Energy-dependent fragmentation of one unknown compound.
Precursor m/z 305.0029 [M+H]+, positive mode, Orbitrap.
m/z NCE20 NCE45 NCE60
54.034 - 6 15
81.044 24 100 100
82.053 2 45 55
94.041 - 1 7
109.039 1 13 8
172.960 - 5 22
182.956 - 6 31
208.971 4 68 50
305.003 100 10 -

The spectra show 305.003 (C12H10BrN4O+) as the strongest signal at low energy, with 81.044 (C4H5N2+) taking its place at high energy.
Which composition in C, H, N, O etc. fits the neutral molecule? C12H9BrN4O
Identify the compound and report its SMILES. Brc1cccc(-c2noc(Cn3ccnc3)n2)c1
